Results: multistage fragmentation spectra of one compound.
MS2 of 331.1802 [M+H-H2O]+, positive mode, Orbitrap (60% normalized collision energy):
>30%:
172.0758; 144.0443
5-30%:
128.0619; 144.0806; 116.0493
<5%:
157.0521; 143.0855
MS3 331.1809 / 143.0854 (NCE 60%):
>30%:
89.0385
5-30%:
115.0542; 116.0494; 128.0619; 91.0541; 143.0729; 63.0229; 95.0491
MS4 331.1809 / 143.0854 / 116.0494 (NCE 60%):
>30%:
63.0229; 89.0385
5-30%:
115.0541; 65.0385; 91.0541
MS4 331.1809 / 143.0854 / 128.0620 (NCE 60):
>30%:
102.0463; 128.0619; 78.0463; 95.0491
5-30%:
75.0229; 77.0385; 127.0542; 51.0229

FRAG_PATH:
C22H23N2O+, minus C11H12N2O gives C11H11+, minus CH3 gives C10H8+
Q: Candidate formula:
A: C22H24N2O2
Q: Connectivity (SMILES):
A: CCn1cc(C(=O)NCC2(C(O)c3ccccc3)CC2)c2ccccc21
